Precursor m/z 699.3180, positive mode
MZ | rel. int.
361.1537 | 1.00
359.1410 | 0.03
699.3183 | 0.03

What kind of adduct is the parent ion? [2M+Na]+. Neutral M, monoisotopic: 338.1642. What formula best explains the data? C17H23FN2O4. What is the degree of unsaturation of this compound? 7. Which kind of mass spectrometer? Bruker timsTOF Pro 2. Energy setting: 20 eV. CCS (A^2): 244.8.
